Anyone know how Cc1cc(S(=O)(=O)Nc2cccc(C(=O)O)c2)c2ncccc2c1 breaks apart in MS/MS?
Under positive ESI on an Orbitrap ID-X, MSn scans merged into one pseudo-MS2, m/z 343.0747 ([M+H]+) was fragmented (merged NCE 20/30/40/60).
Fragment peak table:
[65.039,379]
[89.039,139] C7H5+
[92.049,274] C6H6N+
[110.060,226] C6H8NO+
[115.054,342]
[117.057,146]
[120.044,366] C7H6NO+
[132.081,103]
[137.047,316] C7H7NO2+
[141.057,342]
[142.065,999] C10H8N+
[143.073,115] C10H9N+
[160.076,528]
[206.027,588] C10H8NO2S+
[224.038,130]
[343.074,510] C17H15N2O4S+
